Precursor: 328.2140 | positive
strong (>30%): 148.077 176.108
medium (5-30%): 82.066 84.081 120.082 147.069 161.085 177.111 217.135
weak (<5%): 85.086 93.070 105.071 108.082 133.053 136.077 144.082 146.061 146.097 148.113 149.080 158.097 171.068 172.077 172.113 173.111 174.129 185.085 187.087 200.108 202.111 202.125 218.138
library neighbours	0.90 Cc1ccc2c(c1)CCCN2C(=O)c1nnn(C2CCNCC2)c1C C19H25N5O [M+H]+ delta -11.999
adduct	[M+H]+
candidate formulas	C18H25N5O (+2.5 ppm), C17H30ClN3O (-3.1 ppm), C17H29NO5 (+6.6 ppm), C14H31ClFN3O2 (-6.6 ppm), C11H30N5O4P (+9.7 ppm); 17 CHNOPSFCl formulas within 10 ppm
formula	C18H25N5O
precursor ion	C18H26N5O+
diagnostic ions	84.081 = tetrahydropyridinium (piperidine type)
rdbe	9
smiles	CCN(C(=O)c1nnn(C2CCNCC2)c1C)c1cccc(C)c1
instrument	Bruker timsTOF Pro 2
collision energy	40 eV
ccs	187.4
